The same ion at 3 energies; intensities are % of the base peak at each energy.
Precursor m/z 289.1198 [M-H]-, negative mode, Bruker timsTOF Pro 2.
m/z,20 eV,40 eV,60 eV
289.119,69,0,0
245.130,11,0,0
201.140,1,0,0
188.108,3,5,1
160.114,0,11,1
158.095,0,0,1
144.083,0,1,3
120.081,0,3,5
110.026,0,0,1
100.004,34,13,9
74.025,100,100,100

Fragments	245.130 C14H17N2O2-, 160.114 C11H14N-, 100.004 C3H2NO3-, 74.025 C2H4NO2-
Formula	C15H18N2O4
Smiles	Cc1cc(C)cc(N2CCC(C(=O)NCC(=O)O)C2=O)c1
Name	2-{[1-(3,5-dimethylphenyl)-2-oxopyrrolidin-3-yl]formamido}acetic acid
